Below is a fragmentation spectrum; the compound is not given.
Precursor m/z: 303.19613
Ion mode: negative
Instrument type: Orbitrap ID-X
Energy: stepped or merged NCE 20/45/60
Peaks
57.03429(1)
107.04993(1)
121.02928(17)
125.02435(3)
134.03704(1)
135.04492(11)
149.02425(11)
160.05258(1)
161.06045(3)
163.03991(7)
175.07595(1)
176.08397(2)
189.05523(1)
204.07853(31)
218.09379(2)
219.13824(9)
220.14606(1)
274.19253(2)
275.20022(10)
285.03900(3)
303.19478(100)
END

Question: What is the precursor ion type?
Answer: [M-H]-
Question: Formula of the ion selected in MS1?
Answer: C19H27O3-
Question: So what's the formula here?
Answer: C19H28O3
Question: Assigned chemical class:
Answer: Lipids and lipid-like molecules > Prenol lipids > Quinone and hydroquinone lipids
Question: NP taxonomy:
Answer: Polyketides / Aromatic polyketides
Question: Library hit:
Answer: Flavoglaucin
Question: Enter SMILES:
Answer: CCCCCCCc1c(O)cc(CC=C(C)C)c(O)c1C=O
Question: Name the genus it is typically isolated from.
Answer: Aspergillus
